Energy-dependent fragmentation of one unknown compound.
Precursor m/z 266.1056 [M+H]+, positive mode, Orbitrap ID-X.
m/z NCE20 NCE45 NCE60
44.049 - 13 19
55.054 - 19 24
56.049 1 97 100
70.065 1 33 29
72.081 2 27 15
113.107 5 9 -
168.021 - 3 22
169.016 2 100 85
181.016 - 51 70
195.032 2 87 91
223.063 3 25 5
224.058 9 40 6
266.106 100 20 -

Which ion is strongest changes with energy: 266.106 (C13H17ClN3O+) at the low end, 56.049 (C3H6N+) at the high end.
{"formula": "C13H16ClN3O", "smiles": "CC1CCN(c2nc3cc(Cl)ccc3o2)CCN1"}
